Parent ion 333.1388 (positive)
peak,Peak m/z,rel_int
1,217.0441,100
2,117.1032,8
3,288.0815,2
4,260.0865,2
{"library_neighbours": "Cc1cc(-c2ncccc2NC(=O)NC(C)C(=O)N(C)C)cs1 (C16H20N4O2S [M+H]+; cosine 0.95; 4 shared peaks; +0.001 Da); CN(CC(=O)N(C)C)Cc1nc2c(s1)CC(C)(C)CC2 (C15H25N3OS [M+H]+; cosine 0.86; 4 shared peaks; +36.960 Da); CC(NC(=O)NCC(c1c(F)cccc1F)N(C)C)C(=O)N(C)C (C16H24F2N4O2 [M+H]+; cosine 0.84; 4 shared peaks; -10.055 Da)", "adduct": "[M+H]+", "neutral_mass": "332.1307", "candidate_formulas": "C16H20N4O2S (+2.5 ppm), C11H20F4N4OS (+6.4 ppm), C12H26ClFN2O3S (-6.5 ppm); 66 CHNOPSFCl formulas within 10 ppm", "formula": "C16H20N4O2S", "precursor_ion": "C16H21N4O2S+", "smiles": "Cc1ccc(-c2ncccc2NC(=O)NC(C)C(=O)N(C)C)s1", "instrument": "Bruker timsTOF Pro 2", "collision_energy": "20 eV", "ccs": "183.4"}
